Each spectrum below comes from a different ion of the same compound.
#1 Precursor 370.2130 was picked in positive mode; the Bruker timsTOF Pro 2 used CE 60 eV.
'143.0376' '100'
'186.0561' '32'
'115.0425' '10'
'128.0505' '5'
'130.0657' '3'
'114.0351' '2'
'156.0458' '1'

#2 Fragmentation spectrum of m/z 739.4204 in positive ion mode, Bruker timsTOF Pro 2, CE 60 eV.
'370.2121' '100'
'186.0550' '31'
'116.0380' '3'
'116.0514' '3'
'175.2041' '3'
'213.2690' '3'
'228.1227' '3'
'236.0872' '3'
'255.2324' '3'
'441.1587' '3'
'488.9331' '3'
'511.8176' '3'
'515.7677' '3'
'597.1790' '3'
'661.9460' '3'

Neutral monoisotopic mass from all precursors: 369.2057 from 370.2130 as [M+H]+, 369.2066 from 739.4204 as [2M+H]+.
{"formula": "C21H27N3O3", "fragments": "from the [2M+H]+ precursor, 370.2121 C21H28N3O3+, 186.0550 C11H8NO2+, 116.0514 C8H6N+", "smiles": "COc1cnc2ccccc2c1C(=O)N1CCC(N2CCCOCC2)CC1"}
